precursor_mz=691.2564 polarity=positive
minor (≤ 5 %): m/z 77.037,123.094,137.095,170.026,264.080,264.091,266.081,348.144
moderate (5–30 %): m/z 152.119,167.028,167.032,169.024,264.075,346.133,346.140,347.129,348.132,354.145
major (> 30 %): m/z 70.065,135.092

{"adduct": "[2M+H]+", "formula": "C18H20ClN3O2", "precursor_ion": "C36H41Cl2N6O4+", "diagnostic_ions": "77.037 = phenyl; 70.065 = pyrrolinium (proline/pyrrolidine immonium)", "groups": "amide, benzene ring, pyrrolidine, pyrazole, aryl chloride", "smiles": "C1Oc2ccc(Cl)cc2CC1C(=O)N1CCCC1c1cnn(C)c1", "instrument": "Bruker timsTOF Pro 2", "collision_energy": "60 eV"}
